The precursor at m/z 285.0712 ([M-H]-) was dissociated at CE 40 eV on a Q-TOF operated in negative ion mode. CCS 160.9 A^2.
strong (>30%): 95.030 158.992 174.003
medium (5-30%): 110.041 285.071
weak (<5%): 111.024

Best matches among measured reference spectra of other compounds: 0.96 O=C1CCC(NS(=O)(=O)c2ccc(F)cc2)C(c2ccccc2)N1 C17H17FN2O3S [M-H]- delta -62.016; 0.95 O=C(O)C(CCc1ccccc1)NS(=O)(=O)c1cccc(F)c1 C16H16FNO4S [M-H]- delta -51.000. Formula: C12H15FN2O3S. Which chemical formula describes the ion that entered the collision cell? C12H14FN2O3S-. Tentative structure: O=C1NCCCCC1NS(=O)(=O)c1ccc(F)cc1.
